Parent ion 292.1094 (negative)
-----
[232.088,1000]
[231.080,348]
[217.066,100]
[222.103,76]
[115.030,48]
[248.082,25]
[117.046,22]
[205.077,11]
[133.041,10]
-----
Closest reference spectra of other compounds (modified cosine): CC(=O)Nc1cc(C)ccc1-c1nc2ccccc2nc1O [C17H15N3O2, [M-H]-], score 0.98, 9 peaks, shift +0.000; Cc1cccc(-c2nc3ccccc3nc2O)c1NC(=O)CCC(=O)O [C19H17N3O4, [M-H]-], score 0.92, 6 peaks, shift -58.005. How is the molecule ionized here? [M-H]-. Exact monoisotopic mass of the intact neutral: 293.1164. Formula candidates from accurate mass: C17H15N3O2 (+0.9 ppm), C10H20FN5S2 (+7.7 ppm), C12H21FNO4P (-8.7 ppm); 27 CHNOPSFCl formulas within 10 ppm. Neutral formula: C17H15N3O2. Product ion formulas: 232.088 C15H10N3-; 222.103 C14H12N3-; 115.030 C7H3N2-. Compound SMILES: O=C(C)Nc1c(C)cccc1-c1nc2ccccc2nc1O. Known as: N-[2-(3-hydroxyquinoxalin-2-yl)-6-methylphenyl]acetamide. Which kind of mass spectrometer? Bruker timsTOF Pro 2. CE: 60 eV. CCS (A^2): 171.4.
